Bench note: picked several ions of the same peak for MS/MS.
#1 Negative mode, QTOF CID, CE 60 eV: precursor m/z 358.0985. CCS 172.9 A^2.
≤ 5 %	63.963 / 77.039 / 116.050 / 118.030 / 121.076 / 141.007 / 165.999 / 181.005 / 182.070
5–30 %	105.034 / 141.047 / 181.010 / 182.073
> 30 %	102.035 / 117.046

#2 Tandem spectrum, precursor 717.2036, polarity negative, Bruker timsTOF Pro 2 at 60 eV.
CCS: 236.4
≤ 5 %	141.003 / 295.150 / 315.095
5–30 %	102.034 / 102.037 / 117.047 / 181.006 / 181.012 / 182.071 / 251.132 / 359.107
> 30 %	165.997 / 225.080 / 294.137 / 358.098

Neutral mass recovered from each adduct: 359.1058 from 358.0985 as [M-H]-, 359.1054 from 717.2036 as [2M-H]-.
Suggest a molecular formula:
C16H17N5O3S
Top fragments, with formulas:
from the [M-H]- precursor, 181.010 C7H5N2O2S-; 117.046 C7H5N2-; 102.035 C7H4N-; 63.963 O2S-
Give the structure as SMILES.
C(#N)c1ccccc1S(=O)(=O)N1CCCC(c2cc(C(N)=O)[nH]n2)C1
